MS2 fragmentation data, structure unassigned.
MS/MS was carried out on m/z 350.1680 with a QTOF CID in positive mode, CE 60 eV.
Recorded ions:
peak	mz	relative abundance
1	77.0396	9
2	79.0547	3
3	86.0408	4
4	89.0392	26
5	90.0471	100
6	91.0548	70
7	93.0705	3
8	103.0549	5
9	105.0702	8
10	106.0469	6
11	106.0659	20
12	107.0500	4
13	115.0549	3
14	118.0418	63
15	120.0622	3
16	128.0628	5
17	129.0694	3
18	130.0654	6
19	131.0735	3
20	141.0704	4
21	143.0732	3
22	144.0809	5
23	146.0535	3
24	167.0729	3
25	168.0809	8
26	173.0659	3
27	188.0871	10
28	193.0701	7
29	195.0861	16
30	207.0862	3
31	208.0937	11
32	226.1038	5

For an [M+H]+ ion, the uncharged species has mass 350.1680 - 1.0073 = 349.1607 Da.
Elemental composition C18H21F2N3O2 (+1.5 ppm, RDBE 9), picked from 53 formulas within 10 ppm.
Going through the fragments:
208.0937 C12H12F2N+, loss of C6H10N2O2
195.0861 C11H11F2N+, loss of C7H11N2O2
193.0701 C11H9F2N+, loss of C7H13N2O2
188.0871 C12H11FN+, loss of C6H11FN2O2
168.0809 C12H10N+, loss of C6H12F2N2O2
91.0548 C4H8FO+, loss of C14H14FN3O
89.0392 C4H6FO+, loss of C14H16FN3O
Everything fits c1(C)cc(C)n(Cc2ccc(C(=O)N3CC(F)(F)CC3CO)cc2)n1, a C18H21F2N3O2 molecule.
